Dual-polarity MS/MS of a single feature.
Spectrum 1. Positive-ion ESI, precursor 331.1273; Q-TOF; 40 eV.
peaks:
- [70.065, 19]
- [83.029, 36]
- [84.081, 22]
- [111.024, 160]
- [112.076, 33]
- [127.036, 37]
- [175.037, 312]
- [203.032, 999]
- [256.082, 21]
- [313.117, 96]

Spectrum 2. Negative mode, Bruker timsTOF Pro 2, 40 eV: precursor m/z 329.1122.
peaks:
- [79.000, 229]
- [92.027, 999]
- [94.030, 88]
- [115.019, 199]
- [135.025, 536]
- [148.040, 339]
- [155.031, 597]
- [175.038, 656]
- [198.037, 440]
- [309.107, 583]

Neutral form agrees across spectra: 330.1200 from 331.1273 as [M+H]+; 330.1195 from 329.1122 as [M-H]-.
FORMULA: C15H17F3N2O3
FRAGMENTS: from the [M-H]- precursor, 309.107 C15H15F2N2O3-; 175.038 C8H6F3O-; 155.031 C8H5F2O-; 135.025 C8H4FO-; 92.027 C6H4O-
SMILES: O=C1CCCC(CNC(=O)c2cccc(OCC(F)(F)F)c2)N1
NAME: N-{[(2R)-6-oxopiperidin-2-yl]methyl}-3-(2,2,2-trifluoroethoxy)benzamide
